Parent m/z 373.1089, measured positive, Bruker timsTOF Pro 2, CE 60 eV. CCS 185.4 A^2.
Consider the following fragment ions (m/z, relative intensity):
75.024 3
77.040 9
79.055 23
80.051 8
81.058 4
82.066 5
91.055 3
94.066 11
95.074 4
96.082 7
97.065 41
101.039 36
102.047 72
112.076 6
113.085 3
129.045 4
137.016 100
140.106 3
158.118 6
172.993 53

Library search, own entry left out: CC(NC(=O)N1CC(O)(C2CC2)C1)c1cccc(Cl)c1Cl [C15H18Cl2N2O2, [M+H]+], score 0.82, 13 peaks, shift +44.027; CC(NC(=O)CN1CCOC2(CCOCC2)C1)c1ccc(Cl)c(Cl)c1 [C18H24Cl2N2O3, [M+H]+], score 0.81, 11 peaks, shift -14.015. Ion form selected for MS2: [M+H]+. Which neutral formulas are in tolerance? C12H18F6O6 (+2.3 ppm), C17H22Cl2N2O3 (+2.4 ppm), C11H23Cl2N6O2P (+5.1 ppm), C14H26Cl2N2O3S (-6.7 ppm), C21H16N4OS (-7.7 ppm); 138 CHNOPSFCl formulas within 10 ppm. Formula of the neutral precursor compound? C17H22Cl2N2O3. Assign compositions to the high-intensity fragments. 172.993 C8H7Cl2+; 137.016 C8H6Cl+; 102.047 C8H6+; 101.039 C8H5+; 97.065 C6H9O+. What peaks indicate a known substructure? 77.040 = phenyl. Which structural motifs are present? urea; benzene ring; morpholine; aryl chloride. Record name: N-[(1R)-1-(2,5-dichlorophenyl)ethyl]-1,9-dioxa-4-azaspiro[5.5]undecane-4-carboxamide. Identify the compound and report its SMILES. CC(NC(=O)N1CCOC2(CCOCC2)C1)c1cc(Cl)ccc1Cl.
